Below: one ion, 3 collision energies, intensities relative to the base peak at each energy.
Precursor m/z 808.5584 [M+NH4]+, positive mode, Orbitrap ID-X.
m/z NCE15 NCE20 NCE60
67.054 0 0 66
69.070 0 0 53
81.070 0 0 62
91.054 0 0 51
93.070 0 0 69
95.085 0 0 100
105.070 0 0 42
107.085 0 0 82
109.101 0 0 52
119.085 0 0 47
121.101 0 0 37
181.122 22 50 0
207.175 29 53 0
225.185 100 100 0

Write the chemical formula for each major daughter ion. 181.122 C11H17O2+, 121.101 C9H13+, 119.085 C9H11+, 109.101 C8H13+, 107.085 C8H11+, 105.070 C8H9+, 95.085 C7H11+, 93.070 C7H9+. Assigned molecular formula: C45H74O11. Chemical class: Phenylpropanoids and polyketides > Macrolides and analogues. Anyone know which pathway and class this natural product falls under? Polyketides / Macrolides / Oligomycins. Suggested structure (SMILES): CCC1C=CC=CCC(C)C(O)C(C)(O)C(=O)C(C)C(O)C(C)C(=O)C(C)C(O)C(C)C=CC(=O)OC2C(C)C(CC1)OC1(CCC(C)C(CC(C)O)O1)C2C. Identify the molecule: Oligomycin A. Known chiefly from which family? Streptomycetaceae.
